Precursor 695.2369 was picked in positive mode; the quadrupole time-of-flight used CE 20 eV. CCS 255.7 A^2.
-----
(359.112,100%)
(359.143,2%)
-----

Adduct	[2M+Na]+
Formula	C18H16N4O3
Precursor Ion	C36H32N8NaO6+
Fragments	359.112 C18H16N4NaO3+
